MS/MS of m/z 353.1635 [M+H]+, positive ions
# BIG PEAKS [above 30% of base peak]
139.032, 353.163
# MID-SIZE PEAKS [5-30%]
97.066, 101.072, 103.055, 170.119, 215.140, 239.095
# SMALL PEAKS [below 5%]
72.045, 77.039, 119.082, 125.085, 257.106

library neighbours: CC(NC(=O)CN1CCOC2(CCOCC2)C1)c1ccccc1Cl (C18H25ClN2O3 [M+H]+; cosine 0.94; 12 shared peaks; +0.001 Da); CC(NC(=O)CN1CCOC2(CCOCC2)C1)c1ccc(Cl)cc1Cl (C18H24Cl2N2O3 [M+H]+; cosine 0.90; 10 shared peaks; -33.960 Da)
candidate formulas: C10H25N8O2PS (+1.0 ppm), C18H25ClN2O3 (+2.4 ppm), C16H27ClF2N2S (+3.0 ppm), C12H24N4O8 (-9.1 ppm); 60 CHNOPSFCl formulas within 10 ppm
formula: C18H25ClN2O3
diagnostic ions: 77.039 = phenyl
smiles: CC(NC(=O)CN1CCOC2(CCOCC2)C1)c1ccc(Cl)cc1
instrument: Bruker timsTOF Pro 2
collision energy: 20/40/60 eV combined
ccs: 188.9
